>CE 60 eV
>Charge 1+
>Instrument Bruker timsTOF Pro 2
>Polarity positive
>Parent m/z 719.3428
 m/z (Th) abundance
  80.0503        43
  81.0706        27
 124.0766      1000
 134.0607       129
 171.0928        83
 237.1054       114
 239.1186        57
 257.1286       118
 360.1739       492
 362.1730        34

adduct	[2M+H]+
formula	C19H25N3O2S
fragments	360.1739 C19H26N3O2S+; 257.1286 C15H17N2O2+; 237.1054 C12H17N2OS+; 134.0607 C8H8NO+; 124.0766 C7H10NO+
name	rac-(1R,2R,4S)-N-[2-methyl-3-(thiomorpholine-4-carbonyl)phenyl]-7-azabicyclo[2.2.1]heptane-2-carboxamide
smiles	Cc1c(NC(=O)C2CC3CCC2N3)cccc1C(=O)N1CCSCC1
